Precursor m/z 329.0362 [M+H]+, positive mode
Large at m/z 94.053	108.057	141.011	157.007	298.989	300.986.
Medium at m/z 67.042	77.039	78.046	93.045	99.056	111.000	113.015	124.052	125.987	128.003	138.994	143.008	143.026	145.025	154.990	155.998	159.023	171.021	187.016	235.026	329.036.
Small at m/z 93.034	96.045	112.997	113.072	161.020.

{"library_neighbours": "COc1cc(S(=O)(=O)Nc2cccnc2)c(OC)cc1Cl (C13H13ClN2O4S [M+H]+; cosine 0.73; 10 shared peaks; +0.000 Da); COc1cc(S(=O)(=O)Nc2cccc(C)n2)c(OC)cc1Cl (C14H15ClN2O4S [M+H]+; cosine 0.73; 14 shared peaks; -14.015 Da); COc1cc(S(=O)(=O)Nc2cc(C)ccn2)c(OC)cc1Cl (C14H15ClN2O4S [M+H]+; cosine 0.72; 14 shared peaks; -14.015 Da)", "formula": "C13H13ClN2O4S", "precursor_ion": "C13H14ClN2O4S+", "diagnostic_ions": "77.039 = phenyl", "rdbe": "8", "smiles": "COc1cc(S(=O)(=O)Nc2ccncc2)c(OC)cc1Cl", "instrument": "Bruker timsTOF Pro 2", "collision_energy": "40 eV", "ccs": "175.9"}
